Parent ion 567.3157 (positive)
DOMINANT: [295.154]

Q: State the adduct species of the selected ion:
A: [2M+Na]+
Q: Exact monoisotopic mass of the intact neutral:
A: 272.1637
Q: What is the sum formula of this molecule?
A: C15H20N4O
Q: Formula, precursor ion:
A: C30H40N8NaO2+
Q: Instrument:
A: Bruker timsTOF Pro 2
Q: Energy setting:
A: stepped 20/40/60 eV
Q: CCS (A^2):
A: 236.7
